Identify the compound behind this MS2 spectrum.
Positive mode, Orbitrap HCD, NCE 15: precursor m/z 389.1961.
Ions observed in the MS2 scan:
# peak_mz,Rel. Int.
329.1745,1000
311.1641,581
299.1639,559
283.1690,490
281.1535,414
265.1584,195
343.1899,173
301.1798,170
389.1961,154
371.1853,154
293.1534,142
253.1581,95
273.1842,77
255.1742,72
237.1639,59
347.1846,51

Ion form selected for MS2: [M+H-H2O]+. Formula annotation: C22H30O7. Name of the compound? Lasiokaurin. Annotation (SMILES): C1(=C)C(=O)C23C(O)C1CCC2C12COC3(O)C(O)C1C(C)(C)CCC2OC(C)=O.
